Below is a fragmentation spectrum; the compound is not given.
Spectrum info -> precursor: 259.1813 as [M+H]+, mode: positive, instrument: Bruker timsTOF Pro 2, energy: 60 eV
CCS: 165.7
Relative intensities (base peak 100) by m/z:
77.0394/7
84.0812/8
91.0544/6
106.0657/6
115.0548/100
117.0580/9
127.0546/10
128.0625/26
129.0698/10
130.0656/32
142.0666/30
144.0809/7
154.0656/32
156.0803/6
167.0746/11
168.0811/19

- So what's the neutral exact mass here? 258.1732
- Give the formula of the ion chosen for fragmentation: C16H23N2O+
- Exercise: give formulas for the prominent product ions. 154.0656 C11H8N+, 130.0656 C9H8N+, 115.0548 C9H7+
- m/z 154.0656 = C11H8N+
- Which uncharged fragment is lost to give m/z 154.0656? C5H15NO
- Identify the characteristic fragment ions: 130.0656 = indolylmethyl (quinolinium); 84.0812 = tetrahydropyridinium (piperidine type)
- What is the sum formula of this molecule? C16H22N2O
- Compute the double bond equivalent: 7
- Substructures: alcohol, tertiary amine, benzene ring, indole, piperidine
- SMILES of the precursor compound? CC(O)CN1CCC(c2c[nH]c3ccccc23)CC1
